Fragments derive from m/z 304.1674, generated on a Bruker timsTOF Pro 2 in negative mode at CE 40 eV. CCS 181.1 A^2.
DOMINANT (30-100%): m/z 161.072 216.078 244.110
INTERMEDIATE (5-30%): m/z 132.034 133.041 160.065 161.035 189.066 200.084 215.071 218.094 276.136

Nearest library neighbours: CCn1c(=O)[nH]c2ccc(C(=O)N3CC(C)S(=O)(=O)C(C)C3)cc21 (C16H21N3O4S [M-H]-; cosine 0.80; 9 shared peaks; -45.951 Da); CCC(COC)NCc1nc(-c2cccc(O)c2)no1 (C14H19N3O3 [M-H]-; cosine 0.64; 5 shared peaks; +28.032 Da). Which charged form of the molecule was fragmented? [M-H]-. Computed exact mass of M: 305.1739. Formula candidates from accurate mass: C13H24FN3O4 (-1.3 ppm), C16H23N3O3 (+2.4 ppm), C11H24ClN7O (+5.2 ppm), C11H23F4N3O2 (+6.7 ppm), C11H21F2N7O (-9.5 ppm); 15 CHNOPSFCl formulas within 10 ppm. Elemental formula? C16H23N3O3. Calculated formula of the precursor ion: C16H22N3O3-. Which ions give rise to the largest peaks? 244.110 C13H14N3O2-; 216.078 C11H10N3O2-; 161.072 C9H9N2O-. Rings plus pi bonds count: 7. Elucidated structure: CCC(O)CN(CC)C(=O)c1ccc2c(c1)[nH]c(=O)n2CC.
